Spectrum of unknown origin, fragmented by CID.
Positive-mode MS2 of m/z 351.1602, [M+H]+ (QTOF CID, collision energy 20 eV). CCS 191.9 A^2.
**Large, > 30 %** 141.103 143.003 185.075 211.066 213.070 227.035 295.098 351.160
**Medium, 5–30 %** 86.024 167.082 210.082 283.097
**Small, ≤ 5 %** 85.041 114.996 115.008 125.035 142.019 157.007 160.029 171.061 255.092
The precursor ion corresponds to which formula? C15H23N6O2S+. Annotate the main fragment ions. 211.066 C8H11N4OS+, 185.075 C8H13N2OS+, 143.003 C3H3N4OS+. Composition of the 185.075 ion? C8H13N2OS+. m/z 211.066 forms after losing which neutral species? C7H12N2O. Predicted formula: C15H22N6O2S. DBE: 8. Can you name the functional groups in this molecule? amide; thioether. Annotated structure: CC(C)(C)c1cc(NC(=O)CSc2nnnn2C2CCCC2)on1.
